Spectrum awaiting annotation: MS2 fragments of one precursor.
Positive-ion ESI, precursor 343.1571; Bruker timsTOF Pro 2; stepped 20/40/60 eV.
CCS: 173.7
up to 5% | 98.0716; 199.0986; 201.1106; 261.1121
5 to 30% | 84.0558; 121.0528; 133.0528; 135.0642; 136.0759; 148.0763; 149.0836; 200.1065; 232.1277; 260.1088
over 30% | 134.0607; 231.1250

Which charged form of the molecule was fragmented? [M+H]+. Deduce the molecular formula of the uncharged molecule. C18H19FN4O2. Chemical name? 5-[(3-fluorophenoxy)methyl]-2-methoxy-N-[(1-methyl-1H-1,2,4-triazol-5-yl)methyl]aniline. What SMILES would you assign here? N(Cc1ncnn1C)c1cc(COc2cccc(F)c2)ccc1OC.
